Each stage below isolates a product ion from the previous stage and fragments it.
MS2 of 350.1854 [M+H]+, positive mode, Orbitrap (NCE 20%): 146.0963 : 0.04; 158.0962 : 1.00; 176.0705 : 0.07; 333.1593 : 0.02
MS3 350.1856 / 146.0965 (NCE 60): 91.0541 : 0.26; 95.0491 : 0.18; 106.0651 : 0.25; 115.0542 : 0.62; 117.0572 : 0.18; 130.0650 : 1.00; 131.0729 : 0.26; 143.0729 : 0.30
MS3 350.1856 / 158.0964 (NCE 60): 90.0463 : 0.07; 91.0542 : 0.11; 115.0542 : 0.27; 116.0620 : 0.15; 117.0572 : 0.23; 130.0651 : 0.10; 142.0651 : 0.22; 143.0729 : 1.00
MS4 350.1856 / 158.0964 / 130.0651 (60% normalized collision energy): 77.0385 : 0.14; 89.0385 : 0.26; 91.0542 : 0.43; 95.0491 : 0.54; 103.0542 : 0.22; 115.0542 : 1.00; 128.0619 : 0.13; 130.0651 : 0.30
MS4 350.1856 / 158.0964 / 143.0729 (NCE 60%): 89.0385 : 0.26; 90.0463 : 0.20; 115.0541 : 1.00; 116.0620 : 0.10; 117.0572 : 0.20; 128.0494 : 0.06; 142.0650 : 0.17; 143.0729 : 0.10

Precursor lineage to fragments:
C21H24N3O2+, minus C11H12N2O2 gives C10H12N+
C21H24N3O2+, minus C10H12N2O2 gives C11H12N+, minus C2H4 gives C9H8N+
C21H24N3O2+, minus C10H12N2O2 gives C11H12N+, minus CH3 gives C10H9N+
{"formula": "C21H23N3O2", "smiles": "Cc1[nH]c2ccccc2c1CCNCc1ccc(C=CC(=O)NO)cc1", "name": "Panobinostat"}
